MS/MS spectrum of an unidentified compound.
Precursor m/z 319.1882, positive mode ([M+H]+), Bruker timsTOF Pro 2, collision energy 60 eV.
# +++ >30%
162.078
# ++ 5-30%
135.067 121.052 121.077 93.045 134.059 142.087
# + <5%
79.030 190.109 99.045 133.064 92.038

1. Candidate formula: C15H22N6O2
2. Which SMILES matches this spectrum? Cc1nc2ccc(NCCCN3CCC(C(=O)O)CC3)nn2n1
